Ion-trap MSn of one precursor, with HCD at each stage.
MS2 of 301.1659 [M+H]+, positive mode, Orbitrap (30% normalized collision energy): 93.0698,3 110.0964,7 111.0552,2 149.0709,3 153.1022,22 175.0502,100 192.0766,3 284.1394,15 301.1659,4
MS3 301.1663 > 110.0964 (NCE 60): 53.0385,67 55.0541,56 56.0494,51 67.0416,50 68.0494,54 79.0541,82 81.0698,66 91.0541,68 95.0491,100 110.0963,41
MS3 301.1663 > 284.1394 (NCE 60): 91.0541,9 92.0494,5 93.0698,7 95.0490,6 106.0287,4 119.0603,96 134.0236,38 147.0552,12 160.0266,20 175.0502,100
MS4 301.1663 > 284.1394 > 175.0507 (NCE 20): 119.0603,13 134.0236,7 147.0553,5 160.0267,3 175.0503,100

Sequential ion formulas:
C16H21N4O2+ -(C9H9N3O2)-> C7H12N+
C16H21N4O2+ -(H3N)-> C16H18N3O2+ -(C7H11N)-> C9H7N2O2+
What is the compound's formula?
C16H20N4O2
What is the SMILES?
Cn1cc(-c2ccoc2C(=O)N2CC3CCCC3(N)C2)cn1
